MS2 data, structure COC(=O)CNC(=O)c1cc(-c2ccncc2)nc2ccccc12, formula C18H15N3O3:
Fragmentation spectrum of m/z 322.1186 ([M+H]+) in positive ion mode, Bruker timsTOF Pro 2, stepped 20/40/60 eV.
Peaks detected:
```text
178.0658[2];
179.0729[5];
205.0767[36] C14H9N2+;
206.0844[93] C14H10N2+;
232.0870[2] C15H10N3+;
262.0979[51] C16H12N3O+;
322.1190[100] C18H16N3O3+
```
